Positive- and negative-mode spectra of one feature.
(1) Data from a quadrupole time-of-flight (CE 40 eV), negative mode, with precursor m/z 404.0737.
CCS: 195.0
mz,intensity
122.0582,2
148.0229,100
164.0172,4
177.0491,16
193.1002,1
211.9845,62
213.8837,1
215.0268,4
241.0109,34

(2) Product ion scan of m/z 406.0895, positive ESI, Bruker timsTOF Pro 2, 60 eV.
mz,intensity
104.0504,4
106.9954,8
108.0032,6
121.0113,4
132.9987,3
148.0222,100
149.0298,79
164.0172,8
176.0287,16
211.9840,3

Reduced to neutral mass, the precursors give 405.0810 from 404.0737 as [M-H]-, 405.0822 from 406.0895 as [M+H]+.
1. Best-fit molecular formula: C18H19N3O4S2
2. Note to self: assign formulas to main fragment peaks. from the [M+H]+ precursor, 149.0298 C8H7NS+; 148.0222 C8H6NS+; 132.9987 C7H3NS+; 104.0504 C7H6N+
3. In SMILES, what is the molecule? COc1cccc(NC(=O)CN(C)S(=O)(=O)c2ccc3nc(C)sc3c2)c1
